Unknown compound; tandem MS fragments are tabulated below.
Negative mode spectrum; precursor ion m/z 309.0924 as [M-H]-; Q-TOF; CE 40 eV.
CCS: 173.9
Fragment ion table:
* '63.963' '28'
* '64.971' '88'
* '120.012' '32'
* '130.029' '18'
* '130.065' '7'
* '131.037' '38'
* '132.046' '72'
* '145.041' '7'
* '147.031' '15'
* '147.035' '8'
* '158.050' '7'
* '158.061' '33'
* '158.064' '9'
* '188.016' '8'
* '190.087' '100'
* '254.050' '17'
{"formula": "C14H18N2O4S", "name": "3-(3-methoxyazetidine-1-carbonyl)-N-(prop-2-en-1-yl)benzene-1-sulfonamide", "smiles": "C(=C)CNS(=O)(=O)c1cccc(C(=O)N2CC(OC)C2)c1"}
